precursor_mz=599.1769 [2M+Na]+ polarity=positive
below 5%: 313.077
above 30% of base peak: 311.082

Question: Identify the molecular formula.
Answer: C15H16N2O2S
Question: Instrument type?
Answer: Bruker timsTOF Pro 2
Question: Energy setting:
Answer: 20 eV
Question: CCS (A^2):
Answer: 243.7
